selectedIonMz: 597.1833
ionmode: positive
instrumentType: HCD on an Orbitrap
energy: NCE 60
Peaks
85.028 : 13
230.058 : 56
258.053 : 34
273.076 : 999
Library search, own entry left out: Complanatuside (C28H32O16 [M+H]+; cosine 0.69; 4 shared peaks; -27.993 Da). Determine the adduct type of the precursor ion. [M+H]+. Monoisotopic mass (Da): 596.1741. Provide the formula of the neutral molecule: C27H32O15. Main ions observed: 273.076 C15H13O5+, 258.053 C14H10O5+, 230.058 C13H10O4+. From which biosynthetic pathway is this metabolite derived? Polyketides / Xanthones. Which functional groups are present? phenol; alcohol; methoxy; glycoside; benzene ring. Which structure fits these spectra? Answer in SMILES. COc1cc(OC2OC(COC3OC(CO)C(O)C(O)C3O)C(O)C(O)C2O)c2c(c1)cc(O)c1c(=O)cc(C)oc12. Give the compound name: Isorubrofusarin-6-O-|A-gentiobioside. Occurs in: Senna tora, Senna obtusifolia.
